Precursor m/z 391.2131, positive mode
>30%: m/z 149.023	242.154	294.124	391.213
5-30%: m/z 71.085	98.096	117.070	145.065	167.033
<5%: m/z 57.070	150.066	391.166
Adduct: [M+H]+
Neutral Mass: 390.2056
Formula: C23H26N4O2
Fragments: 294.124 C17H16N3O2+; 242.154 C16H20NO+; 145.065 C10H9O+; 117.070 C9H9+; 98.096 C6H12N+
Diagnostic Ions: 57.070 = butyl cation
Smiles: Cc1cn2nc(OCC3CCN(C(=O)C4(c5ccccc5)CC4)CC3)ccc2n1
Instrument: Orbitrap ID-X
Collision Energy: 20% (normalized)
